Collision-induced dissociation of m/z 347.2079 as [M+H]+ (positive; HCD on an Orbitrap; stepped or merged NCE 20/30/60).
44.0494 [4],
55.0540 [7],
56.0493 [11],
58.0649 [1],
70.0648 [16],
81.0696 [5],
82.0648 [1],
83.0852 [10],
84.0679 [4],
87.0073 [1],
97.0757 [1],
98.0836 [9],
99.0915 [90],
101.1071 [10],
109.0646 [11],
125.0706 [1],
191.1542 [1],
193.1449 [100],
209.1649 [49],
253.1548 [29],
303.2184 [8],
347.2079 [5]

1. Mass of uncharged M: 346.2005
2. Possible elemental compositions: C18H26N4O3 (+0.4 ppm), C14H30F3N2O2P (+2.7 ppm), C16H31N2O4P (-4.4 ppm), C11H23FN10O2 (+4.8 ppm); 17 CHNOPSFCl formulas within 5 ppm
3. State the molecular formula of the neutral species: C18H26N4O3
4. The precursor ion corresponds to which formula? C18H27N4O3+
5. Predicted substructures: carboxylic acid, amide, tertiary amine, piperazine
6. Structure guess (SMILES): O=C(O)C(C(=O)N1CCN(CCc2cnccn2)CC1)C1CCCC1
